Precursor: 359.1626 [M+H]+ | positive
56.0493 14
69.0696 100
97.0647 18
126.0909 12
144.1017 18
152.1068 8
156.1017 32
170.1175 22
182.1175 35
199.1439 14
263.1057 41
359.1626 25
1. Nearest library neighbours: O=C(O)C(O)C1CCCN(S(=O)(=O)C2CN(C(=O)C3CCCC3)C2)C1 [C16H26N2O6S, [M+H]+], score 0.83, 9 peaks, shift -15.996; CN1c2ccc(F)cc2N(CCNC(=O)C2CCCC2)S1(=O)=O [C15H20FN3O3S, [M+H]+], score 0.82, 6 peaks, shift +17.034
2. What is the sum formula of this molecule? C16H26N2O5S
3. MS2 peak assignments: 263.1057 C10H19N2O4S+, 152.1068 C9H14NO+, 144.1017 C7H14NO2+, 126.0909 C7H12NO+, 97.0647 C6H9O+, 69.0696 C5H9+, 56.0493 C3H6N+
4. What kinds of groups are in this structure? carboxylic acid, amide, sulfonamide, pyrrolidine
5. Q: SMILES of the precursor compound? CCC1C(C(=O)O)CCN1S(=O)(=O)C1CN(C(=O)C2CCCC2)C1
6. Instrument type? Orbitrap ID-X
7. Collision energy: NCE 20/30/60 merged
